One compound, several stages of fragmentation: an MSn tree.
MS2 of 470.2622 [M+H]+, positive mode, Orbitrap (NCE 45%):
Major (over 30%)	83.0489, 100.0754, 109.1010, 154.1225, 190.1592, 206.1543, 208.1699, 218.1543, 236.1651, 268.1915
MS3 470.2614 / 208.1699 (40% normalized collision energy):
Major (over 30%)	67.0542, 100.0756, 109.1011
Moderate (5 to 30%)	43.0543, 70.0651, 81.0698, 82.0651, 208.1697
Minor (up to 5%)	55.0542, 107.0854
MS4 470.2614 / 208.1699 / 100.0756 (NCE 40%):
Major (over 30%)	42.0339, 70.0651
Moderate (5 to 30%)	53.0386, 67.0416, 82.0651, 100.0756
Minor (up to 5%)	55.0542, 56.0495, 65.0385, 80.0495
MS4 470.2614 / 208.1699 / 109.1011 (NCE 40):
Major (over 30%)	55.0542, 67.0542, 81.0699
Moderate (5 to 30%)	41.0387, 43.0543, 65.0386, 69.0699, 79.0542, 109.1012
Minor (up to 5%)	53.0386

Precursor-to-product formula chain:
C24H35F3N3O3+, minus C11H13F3N2O2 gives C13H22NO+, minus C8H12 gives C5H10NO+
C24H35F3N3O3+, minus C11H13F3N2O2 gives C13H22NO+, minus C5H9NO gives C8H13+
Q: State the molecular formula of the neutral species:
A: C24H34F3N3O3
Q: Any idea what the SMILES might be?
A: COC1COCCC1NC1CCC(C(=O)N2CCc3ncc(C(F)(F)F)cc3C2)(C(C)C)C1
